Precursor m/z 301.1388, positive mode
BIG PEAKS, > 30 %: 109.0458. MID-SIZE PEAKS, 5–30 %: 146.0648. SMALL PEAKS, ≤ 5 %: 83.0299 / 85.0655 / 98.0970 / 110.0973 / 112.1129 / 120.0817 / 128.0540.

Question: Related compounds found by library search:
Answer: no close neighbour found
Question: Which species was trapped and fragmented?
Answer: [M+H]+
Question: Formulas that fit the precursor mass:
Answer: C14H21FN2O2S (+2.5 ppm), C14H24N2OS2 (-4.9 ppm), C11H25O7P (-7.6 ppm), C15H22FO3P (+8.2 ppm), C9H24N4O3S2 (+8.5 ppm); 36 CHNOPSFCl formulas within 10 ppm
Question: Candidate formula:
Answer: C14H21FN2O2S
Question: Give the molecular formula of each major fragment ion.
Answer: 146.0648 C6H12NOS+; 112.1129 C7H14N+; 109.0458 C7H6F+
Question: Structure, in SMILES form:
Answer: CC1CCCN(S(=O)(=O)Cc2ccc(F)cc2)C1CN
Question: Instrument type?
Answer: Bruker timsTOF Pro 2
Question: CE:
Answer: 40 eV
Question: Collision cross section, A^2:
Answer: 168.1
